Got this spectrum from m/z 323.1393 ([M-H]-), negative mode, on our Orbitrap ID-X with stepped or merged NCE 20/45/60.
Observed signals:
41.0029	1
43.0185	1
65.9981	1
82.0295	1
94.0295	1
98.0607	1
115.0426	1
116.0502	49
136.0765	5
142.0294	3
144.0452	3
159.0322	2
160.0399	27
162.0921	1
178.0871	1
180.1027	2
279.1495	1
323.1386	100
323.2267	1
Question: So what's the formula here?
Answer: C19H20N2O3
Question: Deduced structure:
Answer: O=C(OC1CC2CC3CC(C1)N2CC3=O)c1c[nH]c2ccccc12
Question: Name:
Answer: dolasetron
